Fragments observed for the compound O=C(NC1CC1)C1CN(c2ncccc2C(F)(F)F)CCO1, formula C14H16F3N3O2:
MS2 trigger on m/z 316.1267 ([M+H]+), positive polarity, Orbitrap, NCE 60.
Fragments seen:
85.052 0.65; 126.035 0.37; 128.031 0.58; 149.051 0.18; 155.041 0.44; 163.067 0.21; 167.042 0.19; 169.057 1.00; 175.048 0.82; 187.048 0.28; 189.063 0.38; 193.057 0.19; 203.043 0.18; 203.079 0.85; 213.063 0.19; 231.074 0.78
